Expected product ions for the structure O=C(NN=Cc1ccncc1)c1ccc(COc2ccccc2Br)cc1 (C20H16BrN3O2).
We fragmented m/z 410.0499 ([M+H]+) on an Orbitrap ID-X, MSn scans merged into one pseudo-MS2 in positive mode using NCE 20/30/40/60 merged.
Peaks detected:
410.050 : 16 | 239.105 : 20 | 134.060 : 2 | 120.056 : 6 | 118.041 : 6 |
106.065 : 4 | 105.045 : 100 | 92.049 : 2 | 90.046 : 7 | 78.034 : 14 |
51.023 : 29
